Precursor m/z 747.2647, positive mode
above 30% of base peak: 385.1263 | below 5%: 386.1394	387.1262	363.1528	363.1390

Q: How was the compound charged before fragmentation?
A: [2M+Na]+
Q: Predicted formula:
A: C20H18N4O3
Q: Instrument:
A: Bruker timsTOF Pro 2
Q: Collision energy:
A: 20 eV
Q: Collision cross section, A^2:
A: 261.5
